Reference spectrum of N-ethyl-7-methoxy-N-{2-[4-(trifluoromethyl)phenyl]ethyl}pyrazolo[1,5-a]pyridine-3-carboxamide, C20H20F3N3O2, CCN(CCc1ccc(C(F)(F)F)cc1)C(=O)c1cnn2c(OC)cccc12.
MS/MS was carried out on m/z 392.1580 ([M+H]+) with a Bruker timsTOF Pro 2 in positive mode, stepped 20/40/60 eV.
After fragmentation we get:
175.051 / 1.00 = C9H7N2O2+
392.159 / 0.82 = C20H21F3N3O2+
133.045 / 0.17 = C9H6F+
160.028 / 0.15
173.058 / 0.15 = C9H8F3+
153.052 / 0.13
147.056 / 0.09
177.068 / 0.08 = C9H9N2O2+
132.033 / 0.06
119.061 / 0.05
149.072 / 0.04
218.116 / 0.04 = C11H15F3N+
216.101 / 0.03 = C11H13F3N+
104.044 / 0.03
115.030 / 0.03
117.046 / 0.03
Collision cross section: 180.3
